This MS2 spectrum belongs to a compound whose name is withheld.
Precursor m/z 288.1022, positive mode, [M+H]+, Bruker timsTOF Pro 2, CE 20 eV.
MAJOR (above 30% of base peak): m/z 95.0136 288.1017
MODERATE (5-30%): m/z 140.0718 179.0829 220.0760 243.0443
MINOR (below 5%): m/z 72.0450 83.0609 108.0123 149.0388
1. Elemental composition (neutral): C11H17N3O4S
2. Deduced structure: CN(C)S(=O)(=O)N1CCN(C(=O)c2ccco2)CC1
3. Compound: 4-(furan-2-carbonyl)-N,N-dimethylpiperazine-1-sulfonamide
